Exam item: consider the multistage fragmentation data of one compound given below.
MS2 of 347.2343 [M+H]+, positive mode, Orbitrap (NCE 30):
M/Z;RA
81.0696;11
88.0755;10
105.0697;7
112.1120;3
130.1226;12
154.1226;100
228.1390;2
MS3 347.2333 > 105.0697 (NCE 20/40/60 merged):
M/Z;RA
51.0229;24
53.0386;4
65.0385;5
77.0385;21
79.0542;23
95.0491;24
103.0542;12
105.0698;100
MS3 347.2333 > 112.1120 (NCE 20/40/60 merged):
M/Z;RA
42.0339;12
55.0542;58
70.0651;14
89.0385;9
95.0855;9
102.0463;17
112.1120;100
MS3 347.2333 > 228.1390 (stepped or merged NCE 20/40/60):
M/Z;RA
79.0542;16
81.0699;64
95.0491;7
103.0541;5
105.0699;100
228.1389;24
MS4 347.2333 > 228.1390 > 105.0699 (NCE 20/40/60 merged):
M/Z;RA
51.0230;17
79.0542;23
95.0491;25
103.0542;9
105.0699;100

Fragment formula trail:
C20H31N2O3+ -(C12H22N2O3)-> C8H9+
C20H31N2O3+ -(C13H17NO3)-> C7H14N+
C20H31N2O3+ -(C5H13NO2)-> C15H18NO+ -(C7H9NO)-> C8H9+
formula: C20H30N2O3
smiles: COCc1cccc(CNC(=O)CC2(N3CCOCC3)CCCC2)c1
